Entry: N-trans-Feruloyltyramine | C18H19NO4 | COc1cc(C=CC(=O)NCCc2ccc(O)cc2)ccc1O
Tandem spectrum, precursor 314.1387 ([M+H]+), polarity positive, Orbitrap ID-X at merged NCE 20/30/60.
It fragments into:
77.0383 5 C6H5+
89.0383 10 C7H5+
91.0540 12 C7H7+
93.0696 12 C7H9+
95.0489 5 C6H7O+
103.0539 15 C8H7+
117.0333 28 C8H5O+
121.0647 37 C8H9O+
145.0284 23 C9H5O2+
149.0596 7 C9H9O2+
177.0549 100 C10H9O3+
314.1391 39 C18H20NO4+
